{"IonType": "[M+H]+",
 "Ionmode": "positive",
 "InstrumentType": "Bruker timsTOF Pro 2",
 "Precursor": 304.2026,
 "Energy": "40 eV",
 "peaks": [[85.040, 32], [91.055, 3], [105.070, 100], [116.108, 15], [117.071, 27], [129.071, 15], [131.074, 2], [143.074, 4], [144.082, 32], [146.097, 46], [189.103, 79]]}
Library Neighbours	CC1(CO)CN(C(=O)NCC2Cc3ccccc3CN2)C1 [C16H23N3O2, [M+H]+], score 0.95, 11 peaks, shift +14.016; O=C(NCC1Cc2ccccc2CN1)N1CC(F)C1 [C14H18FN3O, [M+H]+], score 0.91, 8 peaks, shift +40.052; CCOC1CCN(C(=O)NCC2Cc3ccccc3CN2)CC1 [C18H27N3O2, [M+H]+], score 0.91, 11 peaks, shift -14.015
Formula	C17H25N3O2
Fragments	189.103 C11H13N2O+, 146.097 C10H12N+, 144.082 C10H10N+, 105.070 C8H9+, 85.040 C3H5N2O+
Diagnostic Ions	91.055 = benzyl/tropylium
Smiles	CC(C)(O)C1CN(C(=O)NCC2Cc3ccccc3CN2)C1
